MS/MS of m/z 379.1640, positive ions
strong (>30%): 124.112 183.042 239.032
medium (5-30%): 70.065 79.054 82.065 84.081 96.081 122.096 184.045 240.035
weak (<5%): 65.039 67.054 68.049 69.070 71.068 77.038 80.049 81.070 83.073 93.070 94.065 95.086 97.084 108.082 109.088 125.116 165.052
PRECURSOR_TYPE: [M+H]+. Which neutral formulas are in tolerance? C20H21F3N2O2 (+3.2 ppm), C23H20F2N2O (+6.2 ppm), C9H28Cl2N10S (-7.7 ppm), C12H29ClFN4O4P (-8.4 ppm), C12H23ClN8O4 (+9.6 ppm); 100 CHNOPSFCl formulas within 10 ppm. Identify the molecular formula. C20H21F3N2O2. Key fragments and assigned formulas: 239.032 C12H6F3O2+, 183.042 C10H6F3+, 124.112 C8H14N+, 122.096 C8H12N+, 96.081 C6H10N+, 84.081 C5H10N+, 82.065 C5H8N+, 70.065 C4H8N+. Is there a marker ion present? 84.081 = tetrahydropyridinium (piperidine type). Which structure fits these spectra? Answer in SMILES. O=C(NC1CCN(C2CC2)CC1)c1ccc(-c2cccc(C(F)(F)F)c2)o1. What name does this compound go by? N-(1-cyclopropylpiperidin-4-yl)-5-[3-(trifluoromethyl)phenyl]furan-2-carboxamide. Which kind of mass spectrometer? Bruker timsTOF Pro 2. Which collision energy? 60 eV. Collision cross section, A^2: 194.5.
